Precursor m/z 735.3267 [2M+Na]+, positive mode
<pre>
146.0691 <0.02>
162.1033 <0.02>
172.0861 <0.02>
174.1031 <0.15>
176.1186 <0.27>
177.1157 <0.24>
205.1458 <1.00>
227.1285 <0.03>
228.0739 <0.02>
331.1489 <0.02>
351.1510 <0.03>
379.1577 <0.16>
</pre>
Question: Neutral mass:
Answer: 356.1685
Question: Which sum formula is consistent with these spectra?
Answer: C14H19F3N8
Question: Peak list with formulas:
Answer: 379.1577 C14H19F3N8Na+; 205.1458 C11H17N4+; 176.1186 C10H14N3+; 174.1031 C10H12N3+
Question: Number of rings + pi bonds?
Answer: 8
Question: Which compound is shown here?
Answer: N,N-dimethyl-6-(1-{[1-(2,2,2-trifluoroethyl)-1H-1,2,3,4-tetrazol-5-yl]methyl}pyrrolidin-2-yl)pyridazin-3-amine
Question: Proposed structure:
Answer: CN(C)c1ccc(C2CCCN2Cc2nnnn2CC(F)(F)F)nn1
Question: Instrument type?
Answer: Bruker timsTOF Pro 2
Question: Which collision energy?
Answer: 60 eV
Question: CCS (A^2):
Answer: 249.3
